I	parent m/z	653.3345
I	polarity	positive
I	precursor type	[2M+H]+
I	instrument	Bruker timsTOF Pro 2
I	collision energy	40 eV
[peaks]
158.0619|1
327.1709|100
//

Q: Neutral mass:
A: 326.1630
Q: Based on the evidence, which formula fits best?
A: C19H22N2O3
Q: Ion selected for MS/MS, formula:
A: C38H45N4O6+
Q: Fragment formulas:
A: 327.1709 C19H23N2O3+
Q: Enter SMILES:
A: c12cccc(C(=O)N3CCC(O)C4(CCOCC4)C3)c1cccn2
Q: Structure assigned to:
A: 2-(quinoline-5-carbonyl)-9-oxa-2-azaspiro[5.5]undecan-5-ol
